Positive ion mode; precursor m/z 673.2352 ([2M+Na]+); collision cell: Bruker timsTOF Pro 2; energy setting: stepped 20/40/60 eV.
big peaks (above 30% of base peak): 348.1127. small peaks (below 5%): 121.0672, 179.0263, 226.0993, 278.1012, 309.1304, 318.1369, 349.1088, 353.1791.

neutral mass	325.1227
formula	C18H16FN3O2
smiles	c1(O)cccc(C(C)NC(=O)c2c[nH]nc2-c2ccccc2F)c1
